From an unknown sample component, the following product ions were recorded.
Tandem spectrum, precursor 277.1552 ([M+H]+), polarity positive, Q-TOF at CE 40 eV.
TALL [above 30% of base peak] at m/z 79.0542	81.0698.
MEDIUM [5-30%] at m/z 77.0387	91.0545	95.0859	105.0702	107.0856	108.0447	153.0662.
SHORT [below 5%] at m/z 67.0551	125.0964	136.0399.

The [M+H]+ assignment implies a neutral mass of 277.1552 - 1.0073 = 276.1479 Da.
Got 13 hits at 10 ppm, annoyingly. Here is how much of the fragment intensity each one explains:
C8H20N8OS -0.6 ppm, 94%
C15H20N2O3 +1.9 ppm, 99%
C9H21N6O2P +5.7 ppm, 97%
C8H17FN8O2 +7.5 ppm, 97%
C15H20F4 -7.9 ppm, 89%
Best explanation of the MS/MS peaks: C15H20N2O3 (+1.9 ppm, RDBE 7).
Explained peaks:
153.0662 C7H9N2O2+, loss of C8H12O
108.0447 C6H6NO+, loss of C9H15NO2
107.0856 C8H11+, loss of C7H10N2O3
105.0702 C8H9+, loss of C7H12N2O3
95.0859 C7H11+, loss of C8H10N2O3
91.0545 C7H7+, loss of C8H14N2O3
81.0698 C6H9+, loss of C9H12N2O3
79.0542 C6H7+, loss of C9H14N2O3
77.0387 C6H5+, loss of C9H16N2O3
Best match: O=C(NC1CCOC12CCCC2)c1cc(C2CC2)no1 [C15H20N2O3]
